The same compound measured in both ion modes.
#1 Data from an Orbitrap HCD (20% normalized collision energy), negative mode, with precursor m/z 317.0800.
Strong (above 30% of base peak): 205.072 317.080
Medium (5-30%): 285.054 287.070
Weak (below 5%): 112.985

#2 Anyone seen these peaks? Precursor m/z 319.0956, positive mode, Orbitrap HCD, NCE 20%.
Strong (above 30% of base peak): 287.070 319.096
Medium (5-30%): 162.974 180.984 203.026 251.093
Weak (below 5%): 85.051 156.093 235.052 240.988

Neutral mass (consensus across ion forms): 318.0873 from 317.0800 as [M-H]-, 318.0883 from 319.0956 as [M+H]+
{"formula": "C15H15ClN4O2", "fragments": "from the [M-H]- precursor, 287.070 C14H12ClN4O-, 285.054 C14H10ClN4O-, 205.072 C9H9N4O2-", "smiles": "CCC1=C(C(=O)OC)C(c2ccccc2Cl)N2NC=NC2=N1"}
